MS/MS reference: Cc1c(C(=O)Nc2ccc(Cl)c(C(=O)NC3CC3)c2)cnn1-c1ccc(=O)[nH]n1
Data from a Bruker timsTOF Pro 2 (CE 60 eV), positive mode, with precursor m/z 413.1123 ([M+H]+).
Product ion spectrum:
- large (above 30% of base peak): 203.057
- medium (5-30%): 146.048 148.051
- small (below 5%): 123.996 175.062 179.985
